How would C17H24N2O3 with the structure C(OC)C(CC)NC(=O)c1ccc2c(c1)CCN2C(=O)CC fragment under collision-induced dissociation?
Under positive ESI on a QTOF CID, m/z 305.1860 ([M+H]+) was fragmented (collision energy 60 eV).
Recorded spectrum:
TALL:
118.065 146.061
MEDIUM:
117.058 91.055
CCS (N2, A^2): 177.8
